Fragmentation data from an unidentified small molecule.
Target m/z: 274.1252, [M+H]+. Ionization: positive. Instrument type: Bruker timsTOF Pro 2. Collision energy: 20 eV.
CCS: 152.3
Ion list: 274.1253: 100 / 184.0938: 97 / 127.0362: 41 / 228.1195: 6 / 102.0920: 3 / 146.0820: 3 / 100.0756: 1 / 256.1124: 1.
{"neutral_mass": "273.1176", "precursor_ion": "C13H18F2NO3+", "fragments": "228.1195 C12H16F2NO+; 184.0938 C10H12F2N+; 127.0362 C7H5F2+", "neutral_losses": "CH2O2 (formic acid (or H2O + CO)) to 228.1195", "formula": "C13H17F2NO3", "rdbe": "5", "groups": "carboxylic acid, alcohol, tertiary amine, benzene ring, aryl fluoride", "smiles": "CCN(Cc1c(F)cccc1F)CC(C)(O)C(=O)O", "name": "3-{[(2,6-difluorophenyl)methyl](ethyl)amino}-2-hydroxy-2-methylpropanoic acid"}
